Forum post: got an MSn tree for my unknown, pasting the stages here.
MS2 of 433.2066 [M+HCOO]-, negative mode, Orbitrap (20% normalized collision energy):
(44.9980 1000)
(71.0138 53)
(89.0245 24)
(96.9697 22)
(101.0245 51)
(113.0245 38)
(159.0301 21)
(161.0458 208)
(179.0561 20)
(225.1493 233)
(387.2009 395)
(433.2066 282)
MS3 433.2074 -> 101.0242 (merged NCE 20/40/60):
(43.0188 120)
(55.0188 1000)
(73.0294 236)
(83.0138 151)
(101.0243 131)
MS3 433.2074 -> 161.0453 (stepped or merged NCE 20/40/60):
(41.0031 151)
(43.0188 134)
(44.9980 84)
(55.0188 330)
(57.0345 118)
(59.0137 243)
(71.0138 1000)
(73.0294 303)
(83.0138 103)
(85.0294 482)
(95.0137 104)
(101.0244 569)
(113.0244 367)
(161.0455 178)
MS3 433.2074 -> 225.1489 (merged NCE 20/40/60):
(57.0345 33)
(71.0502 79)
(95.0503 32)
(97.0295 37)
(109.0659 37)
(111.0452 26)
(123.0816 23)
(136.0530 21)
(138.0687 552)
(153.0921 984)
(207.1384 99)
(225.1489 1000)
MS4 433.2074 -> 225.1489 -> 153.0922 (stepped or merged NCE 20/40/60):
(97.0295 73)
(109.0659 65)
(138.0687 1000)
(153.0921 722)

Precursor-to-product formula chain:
C20H33O10- -(C16H28O7)-> C4H5O3-
C20H33O10- -(C14H24O5)-> C6H9O5-
C20H33O10- -(C7H12O7)-> C13H21O3- -(C4H8O)-> C9H13O2-
{"formula": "C19H32O8", "smiles": "C1(O)(C=CC(C)OC2OC(CO)C(O)C(O)C2O)C(C)CC(=O)CC1(C)C", "name": "Dihydroroseoside"}
